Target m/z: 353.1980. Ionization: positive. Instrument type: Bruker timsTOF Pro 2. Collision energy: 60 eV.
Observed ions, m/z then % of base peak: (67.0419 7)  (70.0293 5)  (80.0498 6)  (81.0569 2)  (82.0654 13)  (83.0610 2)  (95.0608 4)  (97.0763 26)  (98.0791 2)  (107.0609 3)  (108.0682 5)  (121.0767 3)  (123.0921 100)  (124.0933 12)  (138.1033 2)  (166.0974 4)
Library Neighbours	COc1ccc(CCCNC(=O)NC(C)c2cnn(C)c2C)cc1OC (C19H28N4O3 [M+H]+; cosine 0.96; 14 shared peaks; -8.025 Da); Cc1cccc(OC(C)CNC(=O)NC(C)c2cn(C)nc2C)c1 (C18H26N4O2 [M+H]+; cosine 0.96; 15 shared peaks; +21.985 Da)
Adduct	[M+H]+
Candidate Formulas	C20H24N4O2 (+2.3 ppm), C18H29N2O3P (-2.4 ppm), C16H29FO7 (+2.8 ppm), C19H28O6 (+6.1 ppm); 40 CHNOPSFCl formulas within 10 ppm
Formula	C20H24N4O2
Smiles	Cc1c(C(C)NC(=O)NCCOc2ccc3ccccc3c2)cnn1C
